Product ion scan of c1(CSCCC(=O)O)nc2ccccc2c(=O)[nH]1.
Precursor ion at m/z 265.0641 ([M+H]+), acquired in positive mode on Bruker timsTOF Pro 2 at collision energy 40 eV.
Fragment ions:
160.0638 100
193.0439 79
132.0450 65
159.0563 61
129.0455 59
130.0292 39
120.0446 19
102.0341 10
